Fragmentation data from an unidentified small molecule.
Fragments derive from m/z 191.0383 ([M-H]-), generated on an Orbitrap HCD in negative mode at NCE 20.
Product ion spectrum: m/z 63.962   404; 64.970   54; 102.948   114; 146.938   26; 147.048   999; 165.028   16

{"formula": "C7H12O4S", "smiles": "O=C(O)C1CCCCCS1(=O)=O"}
